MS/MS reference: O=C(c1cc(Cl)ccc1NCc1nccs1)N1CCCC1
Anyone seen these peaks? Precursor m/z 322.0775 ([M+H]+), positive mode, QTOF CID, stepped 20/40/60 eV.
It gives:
high (30-100%) | 166.0058 [C8H5ClNO+], 251.0046 [C11H8ClN2OS+]
mid (5-30%) | 72.0815 [C4H10N+], 86.0066 [C3H4NS+], 98.0066 [C4H4NS+], 111.0003 [C6H4Cl+], 168.0172, 188.0407 [C10H8N2S+], 216.0356, 223.0097 [C10H8ClN2S+], 304.0675 [C15H15ClN3S+], 322.0782 [C15H17ClN3OS+]
Collision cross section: 173.3
